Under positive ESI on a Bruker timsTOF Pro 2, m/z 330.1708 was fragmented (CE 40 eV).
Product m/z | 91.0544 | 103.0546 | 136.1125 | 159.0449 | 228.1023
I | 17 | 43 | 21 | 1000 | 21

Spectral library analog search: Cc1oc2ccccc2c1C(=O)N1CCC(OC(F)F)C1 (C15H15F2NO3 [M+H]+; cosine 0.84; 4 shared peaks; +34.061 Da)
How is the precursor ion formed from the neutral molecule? [M+H]+
Give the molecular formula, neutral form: C19H23NO4
Peak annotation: 159.0449 C10H7O2+; 103.0546 C8H7+
Annotation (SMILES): Cc1ccc2oc(C(=O)N3CCCC3C3COCCC3O)cc2c1
